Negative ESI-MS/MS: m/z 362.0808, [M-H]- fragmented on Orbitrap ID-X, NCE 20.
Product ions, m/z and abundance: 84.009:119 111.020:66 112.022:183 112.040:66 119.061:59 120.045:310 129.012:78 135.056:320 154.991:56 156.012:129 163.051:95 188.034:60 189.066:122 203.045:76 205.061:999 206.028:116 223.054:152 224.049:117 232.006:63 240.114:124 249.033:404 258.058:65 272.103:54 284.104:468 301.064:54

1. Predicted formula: C16H17N3O5S
2. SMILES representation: CC1=C(C(=O)O)N2C(=O)C(NC(=O)C(N)c3ccc(O)cc3)C2SC1
3. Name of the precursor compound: cefadroxil
